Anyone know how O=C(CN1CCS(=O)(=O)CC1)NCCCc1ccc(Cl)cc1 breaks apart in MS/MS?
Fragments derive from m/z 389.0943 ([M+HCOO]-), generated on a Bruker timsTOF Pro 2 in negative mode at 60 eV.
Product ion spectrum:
78.9847/999 CH3O2S-
99.0567/162 C4H7N2O-
125.0162/526 C7H6Cl-
125.0214/158
223.0641/290 C11H12ClN2O-
225.0811/674
225.0906/238
